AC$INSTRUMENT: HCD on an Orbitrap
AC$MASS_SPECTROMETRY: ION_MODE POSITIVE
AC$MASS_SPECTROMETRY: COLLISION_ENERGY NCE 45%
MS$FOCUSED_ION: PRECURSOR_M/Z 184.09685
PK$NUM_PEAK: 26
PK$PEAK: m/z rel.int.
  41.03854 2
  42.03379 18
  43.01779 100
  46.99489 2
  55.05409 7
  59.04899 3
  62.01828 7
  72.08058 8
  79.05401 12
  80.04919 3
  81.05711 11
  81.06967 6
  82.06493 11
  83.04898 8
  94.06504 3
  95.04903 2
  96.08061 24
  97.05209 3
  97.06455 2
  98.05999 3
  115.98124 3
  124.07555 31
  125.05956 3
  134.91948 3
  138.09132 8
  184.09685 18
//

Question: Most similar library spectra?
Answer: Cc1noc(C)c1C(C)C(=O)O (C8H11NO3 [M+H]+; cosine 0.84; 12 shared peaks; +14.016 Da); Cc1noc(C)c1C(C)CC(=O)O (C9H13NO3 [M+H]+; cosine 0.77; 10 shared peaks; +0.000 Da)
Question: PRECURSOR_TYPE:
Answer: [M+H]+
Question: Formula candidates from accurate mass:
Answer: C9H13NO3 (+0.2 ppm), C7H15F2NS (+1.3 ppm), C4H14ClN5O (+4.8 ppm)
Question: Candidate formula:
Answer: C9H13NO3
Question: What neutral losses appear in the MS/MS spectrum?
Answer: CH2O2 (formic acid (or H2O + CO)) to 138.09132
Question: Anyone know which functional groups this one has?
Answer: carboxylic acid
Question: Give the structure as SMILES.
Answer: Cc1noc(C)c1C(C)(C)C(=O)O
